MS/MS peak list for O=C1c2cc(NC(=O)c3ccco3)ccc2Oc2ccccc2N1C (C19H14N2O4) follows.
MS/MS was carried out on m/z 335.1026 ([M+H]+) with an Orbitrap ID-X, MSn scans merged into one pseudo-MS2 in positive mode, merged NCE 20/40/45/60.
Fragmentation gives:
tall | 335.1024 [C19H15N2O4+]; 95.0127 [C5H3O2+]
medium | 239.0815 [C14H11N2O2+]; 214.0500 [C12H8NO3+]; 195.0916 [C13H11N2+]; 121.0283 [C7H5O2+]; 65.0385 [C5H5+]; 168.0808 [C12H10N+]
short | 267.0766 [C15H11N2O3+]; 225.0662 [C13H9N2O2+]; 317.0922 [C19H13N2O3+]; 167.0730 [C12H9N+]; 130.0651; 115.0542; 148.0393 [C8H6NO2+]; 184.0757 [C12H10NO+]; 153.0572 [C11H7N+]; 302.0689 [C18H10N2O3+]
